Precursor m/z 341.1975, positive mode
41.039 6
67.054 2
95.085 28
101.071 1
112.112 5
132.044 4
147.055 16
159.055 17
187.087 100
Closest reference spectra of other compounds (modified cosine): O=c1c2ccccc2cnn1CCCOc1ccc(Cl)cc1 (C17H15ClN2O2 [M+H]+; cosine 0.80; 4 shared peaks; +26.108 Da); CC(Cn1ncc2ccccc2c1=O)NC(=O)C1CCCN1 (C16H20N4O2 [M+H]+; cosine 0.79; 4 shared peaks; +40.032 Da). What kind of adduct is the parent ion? [M+H]+. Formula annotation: C19H24N4O2. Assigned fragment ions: 187.087 C11H11N2O+; 159.055 C9H7N2O+; 147.055 C8H7N2O+; 112.112 C7H14N+; 95.085 C7H11+; 41.039 C3H5+. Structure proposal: CC(Cn1ncc2ccccc2c1=O)NC(=O)NC1CC2CCC1C2. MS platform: Orbitrap ID-X. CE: NCE 60.
